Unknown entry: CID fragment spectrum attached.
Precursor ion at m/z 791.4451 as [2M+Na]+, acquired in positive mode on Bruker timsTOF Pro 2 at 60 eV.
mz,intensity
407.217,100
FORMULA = C20H28N6O2
GROUPS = amide; tertiary amine; pyridine; piperazine; morpholine; pyrazole
SMILES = Cn1cc(CN2CCN(C(=O)CN3CCOCC3)CC2)c(-c2cccnc2)n1
